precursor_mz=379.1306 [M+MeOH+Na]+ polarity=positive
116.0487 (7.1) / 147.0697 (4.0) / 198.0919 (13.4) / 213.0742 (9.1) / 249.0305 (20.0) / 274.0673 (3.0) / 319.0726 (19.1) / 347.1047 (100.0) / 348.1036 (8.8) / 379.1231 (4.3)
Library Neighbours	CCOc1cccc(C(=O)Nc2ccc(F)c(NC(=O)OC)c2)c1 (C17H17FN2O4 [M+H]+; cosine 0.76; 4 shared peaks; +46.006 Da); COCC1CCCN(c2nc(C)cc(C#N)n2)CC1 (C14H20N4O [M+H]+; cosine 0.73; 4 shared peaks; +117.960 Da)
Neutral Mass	324.1144
Candidate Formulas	C15H26ClFS2 (+1.0 ppm), C13H14F2N6O2 (+1.6 ppm), C15H20N2O4S (+2.4 ppm), C20H17FO3 (-3.1 ppm), C14H23Cl2FN2O (-6.1 ppm); 61 CHNOPSFCl formulas within 10 ppm
Formula	C15H20N2O4S
Fragments	347.1047 C15H20N2NaO4S+; 319.0726 C13H16N2NaO4S+; 249.0305 C9H10N2NaO3S+
Smiles	COC(=O)c1nc(NC(=O)C2C3CCCOC32)sc1C(C)C
Instrument	Bruker timsTOF Pro 2
Collision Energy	40 eV
Ccs	191.2
